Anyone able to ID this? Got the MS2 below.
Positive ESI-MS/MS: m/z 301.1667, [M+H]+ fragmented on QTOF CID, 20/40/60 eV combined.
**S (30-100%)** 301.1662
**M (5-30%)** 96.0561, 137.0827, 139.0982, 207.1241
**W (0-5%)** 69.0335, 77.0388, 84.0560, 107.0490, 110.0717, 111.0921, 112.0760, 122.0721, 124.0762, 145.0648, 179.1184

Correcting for [M+H]+, the parent compound comes out at 301.1667 - 1.0073 = 300.1594 Da.
Exam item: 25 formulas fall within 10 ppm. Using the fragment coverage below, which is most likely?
C9H20N10S +0.4 ppm, 100%
C16H20N4O2 +2.7 ppm, 100%
C11H21ClN8 +5.5 ppm, 100%
C16H20N4O2 and C9H20N10S tie on the fragments. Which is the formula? C16H20N4O2 (+2.7 ppm, RDBE 9).
Fragment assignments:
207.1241 C10H15N4O+, loss of C6H6O
139.0982 C6H11N4+, loss of C10H10O2
137.0827 C6H9N4+, loss of C10H12O2
110.0717 C5H8N3+, loss of C11H13NO2
107.0490 C7H7O+, loss of C9H14N4O
96.0561 C4H6N3+, loss of C12H15NO2
77.0388 C6H5+, loss of C10H16N4O2; phenyl
Parts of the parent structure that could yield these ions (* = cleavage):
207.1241 *CCCC(=O)N1CCn2c(C)nnc2C1
139.0982 *N1CCn2c(C)nnc2C1
137.0827 *N1CCn2c(C)nnc2C1
107.0490 *COc1ccccc1
Best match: 1-{3-methyl-5H,6H,7H,8H-[1,2,4]triazolo[4,3-a]pyrazin-7-yl}-4-phenoxybutan-1-one (C16H20N4O2), SMILES Cc1nnc2n1CCN(C(=O)CCCOc1ccccc1)C2
